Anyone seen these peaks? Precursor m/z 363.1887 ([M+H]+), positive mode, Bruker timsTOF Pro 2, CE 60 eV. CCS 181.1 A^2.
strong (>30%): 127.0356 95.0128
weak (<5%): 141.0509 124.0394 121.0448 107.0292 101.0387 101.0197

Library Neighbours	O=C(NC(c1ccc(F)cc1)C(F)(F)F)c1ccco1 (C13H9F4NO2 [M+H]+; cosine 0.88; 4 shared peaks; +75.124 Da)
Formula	C20H24F2N2O2
Fragments	127.0356 C7H5F2+, 95.0128 C5H3O2+
Smiles	CC(C)C(NC1CCN(C(=O)c2ccco2)CC1)c1cc(F)ccc1F
